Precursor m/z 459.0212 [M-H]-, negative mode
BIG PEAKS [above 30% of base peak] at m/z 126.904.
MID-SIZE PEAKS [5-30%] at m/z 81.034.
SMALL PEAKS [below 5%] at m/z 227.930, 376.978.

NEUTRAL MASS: 460.0284
FORMULA: C20H17IN2O3
PRECURSOR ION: C20H16IN2O3-
SMILES: c1cc(OC)ccc1N1C(=O)c2cc(I)ccc2NC1c1ccc(C)o1
INSTRUMENT: Orbitrap ID-X
COLLISION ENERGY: NCE 30%
